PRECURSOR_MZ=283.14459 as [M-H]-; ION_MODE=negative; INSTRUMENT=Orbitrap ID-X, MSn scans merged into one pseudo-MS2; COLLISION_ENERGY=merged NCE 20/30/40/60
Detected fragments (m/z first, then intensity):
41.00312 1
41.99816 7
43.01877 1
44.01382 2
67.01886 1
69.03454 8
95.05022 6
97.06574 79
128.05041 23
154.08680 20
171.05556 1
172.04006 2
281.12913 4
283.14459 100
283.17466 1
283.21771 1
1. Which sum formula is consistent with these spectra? C17H20N2O2
2. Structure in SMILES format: O=C(NCC1(CO)CCCC1)c1ccnc2ccccc12
